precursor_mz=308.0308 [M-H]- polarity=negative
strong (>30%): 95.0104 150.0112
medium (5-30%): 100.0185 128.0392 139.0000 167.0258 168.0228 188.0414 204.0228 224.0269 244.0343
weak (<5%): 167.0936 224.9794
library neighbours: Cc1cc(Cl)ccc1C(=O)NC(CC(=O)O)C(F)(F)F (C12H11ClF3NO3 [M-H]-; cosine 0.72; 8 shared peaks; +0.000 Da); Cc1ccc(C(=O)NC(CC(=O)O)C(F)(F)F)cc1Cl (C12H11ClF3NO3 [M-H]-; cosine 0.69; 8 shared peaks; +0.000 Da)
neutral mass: 309.0380
candidate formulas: C12H11ClF3NO3 (+0.4 ppm), C8H10ClF2N7S (+1.9 ppm), C14H12ClNO5 (-7.5 ppm), C8H15F3NO4PS (-9.9 ppm); 68 CHNOPSFCl formulas within 10 ppm
formula: C12H11ClF3NO3
fragments: 244.0343 C11H9ClF2NO-, 224.0269 C11H8ClFNO-, 167.0258 C9H8ClO-, 150.0112 C8H5ClN-, 95.0104 C3H2F3-
smiles: Cc1cccc(C(=O)NC(CC(=O)O)C(F)(F)F)c1Cl
instrument: Bruker timsTOF Pro 2
collision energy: 40 eV
ccs: 238.9
